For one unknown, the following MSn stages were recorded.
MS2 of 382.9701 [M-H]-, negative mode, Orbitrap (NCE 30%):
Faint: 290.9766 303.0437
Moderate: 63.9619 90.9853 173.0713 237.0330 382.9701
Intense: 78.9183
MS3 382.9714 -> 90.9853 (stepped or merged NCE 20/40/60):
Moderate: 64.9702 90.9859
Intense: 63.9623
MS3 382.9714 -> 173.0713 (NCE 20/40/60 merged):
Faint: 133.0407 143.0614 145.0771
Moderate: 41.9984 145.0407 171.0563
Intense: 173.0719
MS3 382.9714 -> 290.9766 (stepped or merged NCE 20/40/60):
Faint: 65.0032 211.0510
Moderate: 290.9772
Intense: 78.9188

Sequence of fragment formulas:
C14H12BrN2O4S- -(C12H9BrN2O2)-> C2H3O2S-
C14H12BrN2O4S- -(C4H3BrO3S)-> C10H9N2O-
C14H12BrN2O4S- -(C2H4O2S)-> C12H8BrN2O2-
Formula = C14H13BrN2O4S
Smiles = O=C(Nc1cccc(N2CCCS2(=O)=O)c1)c1ccc(Br)o1
